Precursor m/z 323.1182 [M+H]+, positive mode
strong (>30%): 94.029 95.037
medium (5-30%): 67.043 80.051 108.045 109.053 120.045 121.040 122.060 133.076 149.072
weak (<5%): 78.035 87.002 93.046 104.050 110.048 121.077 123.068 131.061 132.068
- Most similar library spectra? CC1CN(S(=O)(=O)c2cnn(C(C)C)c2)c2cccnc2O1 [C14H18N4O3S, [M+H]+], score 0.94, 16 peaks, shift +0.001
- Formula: C14H18N4O3S
- Annotated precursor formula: C14H19N4O3S+
- Identify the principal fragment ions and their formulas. 149.072 C8H9N2O+; 121.040 C6H5N2O+; 120.045 C7H6NO+; 94.029 C5H4NO+; 80.051 C5H6N+
- Substructures: sulfonamide; pyridine; imidazole
- Can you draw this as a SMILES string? CC1CN(S(=O)(=O)c2cn(C(C)C)cn2)c2cccnc2O1
- Which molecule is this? 4-({3-methyl-1H,2H,3H-pyrido[2,3-b][1,4]oxazin-1-yl}sulfonyl)-1-(propan-2-yl)-1H-imidazole
- Instrument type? Bruker timsTOF Pro 2
- Which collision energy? 60 eV
- CCS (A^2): 173.3
